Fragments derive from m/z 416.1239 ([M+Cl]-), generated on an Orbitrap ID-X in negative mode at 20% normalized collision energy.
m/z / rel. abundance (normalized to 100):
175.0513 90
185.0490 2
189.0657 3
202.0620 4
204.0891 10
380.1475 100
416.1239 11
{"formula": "C18H19N7O3", "smiles": "COc1ccc(NC(=O)NCc2cccc(C(N)=O)c2)cc1-n1nnnc1C"}
